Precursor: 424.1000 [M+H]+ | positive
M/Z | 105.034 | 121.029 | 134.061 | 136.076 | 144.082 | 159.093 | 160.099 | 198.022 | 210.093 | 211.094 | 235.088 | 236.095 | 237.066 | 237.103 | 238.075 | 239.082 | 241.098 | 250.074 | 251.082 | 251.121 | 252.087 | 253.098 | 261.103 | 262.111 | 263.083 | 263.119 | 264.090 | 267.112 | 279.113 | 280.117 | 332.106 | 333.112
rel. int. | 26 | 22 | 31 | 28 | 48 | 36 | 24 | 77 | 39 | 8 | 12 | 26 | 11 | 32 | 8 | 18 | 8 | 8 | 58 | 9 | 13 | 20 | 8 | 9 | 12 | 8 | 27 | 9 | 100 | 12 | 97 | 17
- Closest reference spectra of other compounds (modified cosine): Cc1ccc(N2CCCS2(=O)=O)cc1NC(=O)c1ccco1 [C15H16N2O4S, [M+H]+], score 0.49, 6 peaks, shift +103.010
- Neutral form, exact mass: 423.0923
- Which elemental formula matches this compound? C18H21N3O5S2
- Identify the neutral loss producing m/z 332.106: C2H4O2S
- Suggested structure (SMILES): CNS(=O)(=O)c1ccc(C(=O)Nc2ccc(C)c(N3CCCS3(=O)=O)c2)cc1
- Which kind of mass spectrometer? Bruker timsTOF Pro 2
- CE: 40 eV
- Collision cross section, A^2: 203.7
